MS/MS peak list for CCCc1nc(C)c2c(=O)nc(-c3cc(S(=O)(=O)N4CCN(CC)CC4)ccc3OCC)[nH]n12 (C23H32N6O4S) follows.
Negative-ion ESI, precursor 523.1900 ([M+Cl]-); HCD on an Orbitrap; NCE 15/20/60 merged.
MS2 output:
strong (>30%): 282.1111 487.2117 [C23H31N6O4S-] 285.0982
weak (<5%): 310.1424 164.0218 459.1813 [C21H27N6O4S-] 286.1059 132.0319 200.0836 244.0956 298.1060
